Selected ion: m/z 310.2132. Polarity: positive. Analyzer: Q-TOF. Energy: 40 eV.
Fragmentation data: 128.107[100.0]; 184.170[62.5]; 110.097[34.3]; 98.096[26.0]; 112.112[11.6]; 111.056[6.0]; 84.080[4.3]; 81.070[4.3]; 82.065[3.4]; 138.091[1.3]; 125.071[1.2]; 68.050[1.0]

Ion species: [M+H]+. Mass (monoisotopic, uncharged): 309.2052. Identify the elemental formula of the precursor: C16H28N3O3+. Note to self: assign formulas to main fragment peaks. 184.170 C11H22NO+, 128.107 C7H14NO+, 112.112 C7H14N+, 110.097 C7H12N+, 98.096 C6H12N+. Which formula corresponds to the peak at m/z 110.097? C7H12N+. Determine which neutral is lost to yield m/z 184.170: C5H6N2O2. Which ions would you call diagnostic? 84.080 = tetrahydropyridinium (piperidine type). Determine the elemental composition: C16H27N3O3. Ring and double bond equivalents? 5. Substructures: amide, tertiary amine, piperidine. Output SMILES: Cc1cc(NC(=O)C(C)N2CCC(OCC(C)C)CC2)no1. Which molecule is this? N-(5-methyl-1,2-oxazol-3-yl)-2-[4-(2-methylpropoxy)piperidin-1-yl]propanamide.
